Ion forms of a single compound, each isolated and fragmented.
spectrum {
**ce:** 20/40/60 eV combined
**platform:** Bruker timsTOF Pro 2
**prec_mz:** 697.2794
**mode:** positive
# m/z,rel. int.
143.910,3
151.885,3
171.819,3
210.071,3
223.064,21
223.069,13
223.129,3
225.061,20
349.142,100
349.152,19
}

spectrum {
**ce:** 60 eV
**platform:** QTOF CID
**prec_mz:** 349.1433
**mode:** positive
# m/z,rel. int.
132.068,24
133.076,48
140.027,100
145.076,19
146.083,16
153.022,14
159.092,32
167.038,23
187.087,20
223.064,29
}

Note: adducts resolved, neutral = 348.1361 from 697.2794 as [2M+H]+; 348.1360 from 349.1433 as [M+H]+.
FORMULA	C17H21ClN4O2
FRAGMENTS	from the [M+H]+ precursor, 223.064 C11H12ClN2O+, 159.092 C10H11N2+, 140.027 C7H7ClN+, 133.076 C8H9N2+, 132.068 C8H8N2+
SMILES	CCCCc1nc(CNc2cc(N3CCCC3=O)ccc2Cl)no1
